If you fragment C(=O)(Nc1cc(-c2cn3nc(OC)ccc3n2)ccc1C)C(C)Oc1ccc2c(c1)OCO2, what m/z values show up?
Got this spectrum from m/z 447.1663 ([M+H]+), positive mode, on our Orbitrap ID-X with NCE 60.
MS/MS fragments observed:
91.054 (231), 116.062 (38), 129.070 (64), 131.085 (195), 149.096 (446), 159.091 (851), 223.098 (44), 236.143 (35), 253.108 (44), 254.116 (327), 255.124 (20), 266.128 (39), 267.125 (45), 280.096 (67), 281.103 (304), 294.111 (26), 295.119 (999), 309.134 (210)
